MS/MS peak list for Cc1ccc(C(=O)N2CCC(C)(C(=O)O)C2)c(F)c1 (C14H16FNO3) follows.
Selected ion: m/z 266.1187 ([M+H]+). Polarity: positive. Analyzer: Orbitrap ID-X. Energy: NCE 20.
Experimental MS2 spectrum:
Mz 266.1185 Int 460 C14H17FNO3+
Mz 220.1133 Int 162 C13H15FNO+
Mz 137.0397 Int 999 C8H6FO+
Mz 112.0757 Int 58 C6H10NO+
Mz 84.0807 Int 54 C5H10N+
